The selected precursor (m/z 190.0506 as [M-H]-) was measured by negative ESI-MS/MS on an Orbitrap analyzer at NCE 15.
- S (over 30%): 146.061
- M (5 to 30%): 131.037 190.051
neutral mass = 191.0582
formula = C10H9NO3
fragments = 146.061 C9H8NO-; 131.037 C8H5NO-
name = 3-methoxy-1H-indole-2-carboxylic acid
smiles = COc1c(C(=O)O)[nH]c2ccccc12
